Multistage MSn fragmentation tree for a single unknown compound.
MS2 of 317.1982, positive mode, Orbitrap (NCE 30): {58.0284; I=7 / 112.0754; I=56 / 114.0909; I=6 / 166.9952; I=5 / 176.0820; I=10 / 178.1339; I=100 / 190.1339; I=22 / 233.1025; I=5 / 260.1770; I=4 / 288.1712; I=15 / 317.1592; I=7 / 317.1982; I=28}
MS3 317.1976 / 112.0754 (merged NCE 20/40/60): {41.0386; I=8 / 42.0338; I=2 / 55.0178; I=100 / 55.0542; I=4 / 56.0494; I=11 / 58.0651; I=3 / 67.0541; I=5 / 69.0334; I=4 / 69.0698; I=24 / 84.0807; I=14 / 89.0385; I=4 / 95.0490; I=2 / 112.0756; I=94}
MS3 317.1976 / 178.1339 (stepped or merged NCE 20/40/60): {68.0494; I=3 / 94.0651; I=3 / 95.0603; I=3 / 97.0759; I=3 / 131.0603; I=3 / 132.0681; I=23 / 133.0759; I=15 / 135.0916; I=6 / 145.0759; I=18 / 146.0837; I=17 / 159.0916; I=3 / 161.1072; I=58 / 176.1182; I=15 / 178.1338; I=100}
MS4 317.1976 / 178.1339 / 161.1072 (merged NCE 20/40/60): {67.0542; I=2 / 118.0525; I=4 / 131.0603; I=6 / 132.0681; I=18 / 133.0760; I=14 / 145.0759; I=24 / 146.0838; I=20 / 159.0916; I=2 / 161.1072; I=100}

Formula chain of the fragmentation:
C17H25N4O2+, minus C11H15N3O gives C6H10NO+
C17H25N4O2+, minus C7H9NO2 gives C10H16N3+, minus H3N gives C10H13N2+
Adduct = [M+H]+
Formula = C17H24N4O2
Smiles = Cc1ccnc(C2CCN(C(=O)C3(C)CCC(=O)NC3)CC2)n1
